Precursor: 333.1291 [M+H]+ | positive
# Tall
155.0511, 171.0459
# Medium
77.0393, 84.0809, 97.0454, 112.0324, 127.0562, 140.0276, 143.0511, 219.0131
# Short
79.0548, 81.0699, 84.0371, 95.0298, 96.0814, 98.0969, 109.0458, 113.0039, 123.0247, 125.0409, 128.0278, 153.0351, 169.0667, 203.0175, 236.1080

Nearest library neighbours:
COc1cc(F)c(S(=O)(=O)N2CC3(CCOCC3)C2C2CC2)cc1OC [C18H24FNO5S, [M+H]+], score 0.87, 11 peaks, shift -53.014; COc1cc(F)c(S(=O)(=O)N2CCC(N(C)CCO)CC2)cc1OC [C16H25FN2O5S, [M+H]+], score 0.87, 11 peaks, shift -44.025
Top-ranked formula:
C14H21FN2O4S
Main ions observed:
219.0131 C8H8FO4S+; 155.0511 C8H8FO2+; 143.0511 C7H8FO2+; 140.0276 C7H5FO2+; 127.0562 C7H8FO+; 112.0324 C6H5FO+; 97.0454 C6H6F+; 84.0809 C5H10N+
Functional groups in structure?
methoxy, primary amine, sulfonamide, benzene ring, piperidine, aryl fluoride
Any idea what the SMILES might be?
O(C)c1cc(F)c(S(=O)(=O)N2CCCCC2CN)cc1OC
Can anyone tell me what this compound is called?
1-[1-(2-fluoro-4,5-dimethoxybenzenesulfonyl)piperidin-2-yl]methanamine
Instrument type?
Bruker timsTOF Pro 2
Which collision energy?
40 eV
CCS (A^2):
177.8
